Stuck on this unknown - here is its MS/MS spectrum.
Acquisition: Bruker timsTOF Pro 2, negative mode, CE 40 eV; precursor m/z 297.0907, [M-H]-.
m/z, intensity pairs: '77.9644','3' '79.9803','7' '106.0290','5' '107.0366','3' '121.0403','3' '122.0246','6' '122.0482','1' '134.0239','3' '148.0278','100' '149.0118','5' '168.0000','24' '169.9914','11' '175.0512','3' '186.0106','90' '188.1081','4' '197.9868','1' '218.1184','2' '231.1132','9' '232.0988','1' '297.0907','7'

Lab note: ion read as [M-H]-, so M = 297.0907 + 1.0073 = 298.0980 Da.
Within 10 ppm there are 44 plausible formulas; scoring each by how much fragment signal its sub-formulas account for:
C8H19ClN6O2S +0.3 ppm, 92%
C13H18N2O4S -2.5 ppm, 98%
C9H14N8O2S +6.5 ppm, 57%
C8H16ClFN6O3 +7.8 ppm, 54%
Selected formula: C13H18N2O4S (error -2.5 ppm, RDBE 6).
Annotated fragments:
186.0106 C6H6N2O3S-, loss of C7H11O
169.9914 C6H4NO3S-, loss of C7H13NO
168.0000 C6H4N2O2S-, loss of C7H13O2
106.0290 C6H4NO-, loss of C7H13NO3S
79.9803 H2NO2S-, loss of C13H15NO2
Solution: N-(4-hydroxy-3-sulfamoylphenyl)-2,4-dimethylpent-4-enamide (C13H18N2O4S), SMILES C=C(C)CC(C)C(=O)Nc1ccc(O)c(S(N)(=O)=O)c1.
